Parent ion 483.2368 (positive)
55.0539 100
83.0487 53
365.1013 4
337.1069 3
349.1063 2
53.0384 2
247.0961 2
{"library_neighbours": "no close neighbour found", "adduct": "[M+H-H2O]+", "candidate_formulas": "C22H37FN6O2S2 (-0.5 ppm), C26H42Cl2N2OS (+1.2 ppm), C28H36O8 (-1.9 ppm), C15H34F5N8O3P (-2.2 ppm), C16H34ClF5N8O2 (-2.5 ppm); 115 CHNOPSFCl formulas within 5 ppm", "formula": "C28H36O8", "fragments": "365.1013 C21H17O6+; 83.0487 C5H7O+; 55.0539 C4H7+", "np_class": "Shikimates and Phenylpropanoids; Lignans", "smiles": "CC=C(C)C(=O)Oc1c(OC)c(OC)cc2c1-c1c(cc(OC)c(OC)c1OC)CC(C)(O)C(C)C2", "main_family": "Schisandraceae", "instrument": "Orbitrap ID-X", "collision_energy": "NCE 60%"}
